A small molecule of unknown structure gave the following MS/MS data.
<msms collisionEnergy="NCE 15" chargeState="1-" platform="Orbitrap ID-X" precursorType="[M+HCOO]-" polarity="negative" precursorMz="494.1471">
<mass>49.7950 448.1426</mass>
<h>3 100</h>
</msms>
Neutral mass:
449.1497
Write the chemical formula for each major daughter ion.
448.1426 C21H21F3N5OS-
Give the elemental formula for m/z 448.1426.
C21H21F3N5OS-
Molecular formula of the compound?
C21H22F3N5OS
Number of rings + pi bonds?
12
Functional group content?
amide, pyridine, pyrrolidine, thiophene, trifluoromethyl
Enter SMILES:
O=C(c1ccc(C(F)(F)F)s1)N1CCC2(C1)Nc1cccnc1N=C2NC1CCCC1
